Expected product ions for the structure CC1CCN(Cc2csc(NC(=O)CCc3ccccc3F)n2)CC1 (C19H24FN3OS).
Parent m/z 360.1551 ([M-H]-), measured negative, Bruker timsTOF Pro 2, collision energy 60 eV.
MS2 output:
97.994 = 13
105.034 = 3
111.002 = 23
112.010 = 13
143.061 = 52
144.045 = 11
169.041 = 3
171.056 = 100
180.070 = 5
181.076 = 3
191.063 = 70
195.055 = 3
208.064 = 5
209.074 = 5
227.028 = 5
234.109 = 5
